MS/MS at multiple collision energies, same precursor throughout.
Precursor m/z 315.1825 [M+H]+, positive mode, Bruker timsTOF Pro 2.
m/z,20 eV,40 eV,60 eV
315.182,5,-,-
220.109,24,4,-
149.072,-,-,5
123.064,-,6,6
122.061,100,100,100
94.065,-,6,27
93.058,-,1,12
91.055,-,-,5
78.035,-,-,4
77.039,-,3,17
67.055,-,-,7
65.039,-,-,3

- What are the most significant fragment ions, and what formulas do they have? 220.109 C11H14N3O2+, 122.061 C7H8NO+, 94.065 C6H8N+, 93.058 C6H7N+, 77.039 C6H5+
- Identify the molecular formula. C17H22N4O2
- Proposed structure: Cc1nnc(C2CC23CCN(C(=O)c2c(C)ccn2C)CC3)o1
- Which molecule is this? 6-(1,3-dimethyl-1H-pyrrole-2-carbonyl)-1-(5-methyl-1,3,4-oxadiazol-2-yl)-6-azaspiro[2.5]octane
